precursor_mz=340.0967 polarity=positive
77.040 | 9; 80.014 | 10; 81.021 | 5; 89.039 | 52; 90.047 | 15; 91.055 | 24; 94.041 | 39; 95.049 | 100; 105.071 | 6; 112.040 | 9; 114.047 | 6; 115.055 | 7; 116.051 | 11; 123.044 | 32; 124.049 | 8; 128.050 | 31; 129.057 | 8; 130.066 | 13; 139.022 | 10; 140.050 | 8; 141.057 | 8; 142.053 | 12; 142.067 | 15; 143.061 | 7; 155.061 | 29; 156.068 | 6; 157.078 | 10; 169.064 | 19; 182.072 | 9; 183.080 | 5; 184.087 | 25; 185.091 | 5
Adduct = [M+H]+
Neutral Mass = 339.0889
Formula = C14H17N3O5S
Rdbe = 8
Smiles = COCc1cccc(S(=O)(=O)Nc2cc(C(=O)OC)nn2C)c1
Instrument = Bruker timsTOF Pro 2
Collision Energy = 60 eV
Ccs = 174.1
